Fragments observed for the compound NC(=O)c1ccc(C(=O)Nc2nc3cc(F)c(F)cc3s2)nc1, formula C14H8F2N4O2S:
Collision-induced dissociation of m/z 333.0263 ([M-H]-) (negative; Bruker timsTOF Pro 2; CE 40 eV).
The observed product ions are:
156.9804:22 163.9848:30 183.9917:999 185.9834:71 210.9775:31 270.0135:20 290.0210:119 305.0277:30 333.0253:83
